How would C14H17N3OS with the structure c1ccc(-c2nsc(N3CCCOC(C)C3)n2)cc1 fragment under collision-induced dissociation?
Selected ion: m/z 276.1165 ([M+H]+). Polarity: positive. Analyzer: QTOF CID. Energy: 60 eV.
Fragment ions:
mz[73.0109] = 6;
mz[74.0063] = 2;
mz[77.0390] = 25 "C6H5+";
mz[84.9856] = 3 "C2HN2S+";
mz[87.0014] = 5 "C2H3N2S+";
mz[88.0222] = 5;
mz[102.0374] = 6;
mz[103.0420] = 10;
mz[104.0499] = 100;
mz[109.0114] = 3;
mz[136.0223] = 20;
mz[163.0326] = 2 "C8H7N2S+"
CCS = 162.4
